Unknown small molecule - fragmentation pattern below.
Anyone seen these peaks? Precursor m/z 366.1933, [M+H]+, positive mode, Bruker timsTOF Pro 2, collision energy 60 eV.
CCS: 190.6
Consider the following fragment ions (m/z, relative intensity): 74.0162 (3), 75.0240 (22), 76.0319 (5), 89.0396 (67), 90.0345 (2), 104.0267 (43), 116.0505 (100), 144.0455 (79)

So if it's [M+H]+, the molecule itself is 366.1933 - 1.0073 = 365.1860 Da.
Note: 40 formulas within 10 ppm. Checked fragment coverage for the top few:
C20H23N5O2 +2.3 ppm, 100%
C15H24ClN9 +4.7 ppm, 100%
C19H27NO6 +6.0 ppm, 100%
Coverage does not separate C20H23N5O2 from C15H24ClN9; the formula is C20H23N5O2 (+2.3 ppm, RDBE 12).
MS2 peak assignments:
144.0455 C9H6NO+, loss of C11H18N4O
116.0505 C8H6N+, loss of C12H18N4O2
89.0396 C7H5+, loss of C13H19N5O2
76.0319 C6H4+, loss of C14H20N5O2
75.0240 C6H3+, loss of C14H21N5O2
Here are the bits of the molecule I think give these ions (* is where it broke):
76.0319 *c1ccc(*)cc1
75.0240 *c1ccc(*)cc1
Everything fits O=C(c1ccc(-n2ccnn2)cc1)N1CC2CN(C(=O)C3CCC3)CC2C1, a C20H23N5O2 molecule.
